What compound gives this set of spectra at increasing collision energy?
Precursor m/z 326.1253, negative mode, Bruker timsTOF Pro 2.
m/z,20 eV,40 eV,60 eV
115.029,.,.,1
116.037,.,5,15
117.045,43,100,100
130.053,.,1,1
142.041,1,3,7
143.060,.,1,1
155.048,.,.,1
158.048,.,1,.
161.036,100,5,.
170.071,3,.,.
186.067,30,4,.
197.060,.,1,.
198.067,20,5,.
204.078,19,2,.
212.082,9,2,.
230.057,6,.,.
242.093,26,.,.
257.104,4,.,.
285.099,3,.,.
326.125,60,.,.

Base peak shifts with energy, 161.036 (C8H5N2O2-) first, then 117.045 (C7H5N2-) at the top of the ramp.
How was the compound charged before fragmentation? [M-H]-. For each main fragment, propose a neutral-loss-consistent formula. 242.093 C13H12N3O2-, 204.078 C10H10N3O2-, 198.067 C11H8N3O-, 186.067 C10H8N3O-, 161.036 C8H5N2O2-, 117.045 C7H5N2-. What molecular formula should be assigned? C16H17N5O3. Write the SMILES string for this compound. Cc1noc(C2C(C)OCCN2C(=O)c2cc3cnccc3[nH]2)n1.
